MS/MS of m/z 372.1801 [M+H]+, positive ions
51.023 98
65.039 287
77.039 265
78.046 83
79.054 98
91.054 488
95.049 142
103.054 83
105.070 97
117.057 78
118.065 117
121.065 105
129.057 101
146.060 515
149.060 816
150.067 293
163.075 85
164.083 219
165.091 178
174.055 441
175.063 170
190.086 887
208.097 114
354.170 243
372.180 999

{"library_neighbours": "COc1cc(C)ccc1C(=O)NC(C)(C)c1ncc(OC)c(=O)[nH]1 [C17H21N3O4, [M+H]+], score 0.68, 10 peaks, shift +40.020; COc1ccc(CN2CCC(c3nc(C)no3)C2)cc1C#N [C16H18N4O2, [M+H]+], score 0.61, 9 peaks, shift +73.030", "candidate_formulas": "C11H23F2N7O5 (-0.1 ppm), C21H25NO5 (-1.2 ppm), C15H26N5O4P (+1.6 ppm), C16H28F3NO3S (-3.7 ppm); 29 CHNOPSFCl formulas within 5 ppm", "formula": "C21H25NO5", "precursor_ion": "C21H26NO5+", "neutral_losses": "H2O (water) to 354.170", "class": "Alkaloids and derivatives / Protoberberine alkaloids and derivatives", "smiles": "COc1cc2c(cc1OC)C1Cc3ccc(OC)c(OC)c3C[N+]1([O-])CC2", "name": "Corynoxidine", "instrument": "Orbitrap ID-X, MSn scans merged into one pseudo-MS2", "collision_energy": "merged NCE 20/40/45/60"}
